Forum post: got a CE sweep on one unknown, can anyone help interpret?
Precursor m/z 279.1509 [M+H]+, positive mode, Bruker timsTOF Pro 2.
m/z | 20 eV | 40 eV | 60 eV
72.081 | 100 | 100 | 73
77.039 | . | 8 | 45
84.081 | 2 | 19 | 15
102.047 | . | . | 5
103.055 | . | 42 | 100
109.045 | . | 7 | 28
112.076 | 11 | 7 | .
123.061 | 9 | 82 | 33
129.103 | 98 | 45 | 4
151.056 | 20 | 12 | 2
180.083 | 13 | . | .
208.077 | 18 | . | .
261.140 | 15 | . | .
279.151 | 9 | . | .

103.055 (C8H7+) becomes the base peak at high energy, while 72.081 (C4H10N+) holds that role at low energy.
1. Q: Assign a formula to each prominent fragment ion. 261.140 C15H18FN2O+, 208.077 C11H11FNO2+, 180.083 C10H11FNO+, 151.056 C9H8FO+, 129.103 C6H13N2O+, 123.061 C8H8F+, 112.076 C6H10NO+, 109.045 C7H6F+
2. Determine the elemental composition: C15H19FN2O2
3. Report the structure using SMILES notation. O=C(CCc1cccc(F)c1)NCC(=O)N1CCCC1
4. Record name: 3-(3-fluorophenyl)-N-[2-oxo-2-(pyrrolidin-1-yl)ethyl]propanamide
